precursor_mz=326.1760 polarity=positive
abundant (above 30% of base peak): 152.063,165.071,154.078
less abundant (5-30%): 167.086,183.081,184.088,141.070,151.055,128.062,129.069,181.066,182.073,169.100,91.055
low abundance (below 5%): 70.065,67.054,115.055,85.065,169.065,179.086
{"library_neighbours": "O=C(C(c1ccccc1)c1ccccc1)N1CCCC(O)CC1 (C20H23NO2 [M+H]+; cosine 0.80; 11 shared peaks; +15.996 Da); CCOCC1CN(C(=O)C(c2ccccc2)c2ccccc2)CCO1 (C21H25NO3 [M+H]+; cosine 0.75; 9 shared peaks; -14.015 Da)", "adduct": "[M+H]+", "neutral_mass": "325.1678", "formula": "C20H23NO3", "fragments": "184.088 C13H12O+; 183.081 C13H11O+; 167.086 C13H11+; 165.071 C13H9+; 154.078 C12H10+; 152.063 C12H8+; 151.055 C12H7+; 141.070 C11H9+", "name": "2-[4-(4-methylphenyl)phenoxy]-N-(oxolan-2-ylmethyl)acetamide", "smiles": "Cc1ccc(-c2ccc(OCC(=O)NCC3CCCO3)cc2)cc1", "instrument": "Bruker timsTOF Pro 2", "collision_energy": "60 eV", "ccs": "190.9"}
